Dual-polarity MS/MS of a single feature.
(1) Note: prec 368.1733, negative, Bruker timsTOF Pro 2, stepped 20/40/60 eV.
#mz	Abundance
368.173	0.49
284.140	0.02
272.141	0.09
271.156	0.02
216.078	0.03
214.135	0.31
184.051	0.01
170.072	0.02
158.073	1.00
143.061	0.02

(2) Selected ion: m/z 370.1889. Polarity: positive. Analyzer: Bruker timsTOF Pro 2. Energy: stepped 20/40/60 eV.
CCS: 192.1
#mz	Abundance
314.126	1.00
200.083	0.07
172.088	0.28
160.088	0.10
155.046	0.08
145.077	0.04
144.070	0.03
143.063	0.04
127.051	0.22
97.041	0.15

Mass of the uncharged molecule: 369.1806 from 368.1733 as [M-H]-, 369.1816 from 370.1889 as [M+H]+.
{"formula": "C19H23N5O3", "fragments": "from the [M-H]- precursor, 272.141 C15H18N3O2-; 216.078 C11H10N3O2-; 214.135 C13H16N3-; 158.073 C9H8N3-", "name": "N-(1-tert-butyl-3-phenyl-1H-pyrazol-5-yl)-2-[(3-methyl-1,2,4-oxadiazol-5-yl)methoxy]acetamide", "smiles": "Cc1noc(COCC(=O)Nc2cc(-c3ccccc3)nn2C(C)(C)C)n1"}
